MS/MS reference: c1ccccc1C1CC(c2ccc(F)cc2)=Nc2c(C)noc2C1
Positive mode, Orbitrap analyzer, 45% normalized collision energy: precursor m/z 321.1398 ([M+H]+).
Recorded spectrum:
m/z 321.140 (I=57)
m/z 262.103 (I=22)
m/z 252.118 (I=34)
m/z 237.095 (I=12)
m/z 235.092 (I=23)
m/z 229.077 (I=67)
m/z 211.087 (I=13)
m/z 175.067 (I=17)
m/z 160.076 (I=12)
m/z 148.056 (I=14)
m/z 145.065 (I=11)
m/z 131.049 (I=100)
m/z 129.070 (I=27)
m/z 122.040 (I=13)
m/z 121.045 (I=40)
m/z 117.070 (I=11)
m/z 115.054 (I=52)
m/z 109.045 (I=43)
m/z 103.054 (I=46)
m/z 91.054 (I=50)
